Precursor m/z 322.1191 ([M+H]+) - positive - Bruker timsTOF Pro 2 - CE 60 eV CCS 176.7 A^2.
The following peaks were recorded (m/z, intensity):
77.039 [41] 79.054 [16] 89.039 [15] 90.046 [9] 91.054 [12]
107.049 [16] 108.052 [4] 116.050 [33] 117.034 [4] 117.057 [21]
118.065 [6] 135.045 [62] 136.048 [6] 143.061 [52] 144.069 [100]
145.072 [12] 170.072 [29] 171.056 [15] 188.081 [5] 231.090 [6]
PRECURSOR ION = C18H16N3O3+
FORMULA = C18H15N3O3
GROUPS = carboxylic acid, amide, benzene ring, imidazole
SMILES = O=C(O)c1cccc(CNC(=O)c2cccc(-n3ccnc3)c2)c1
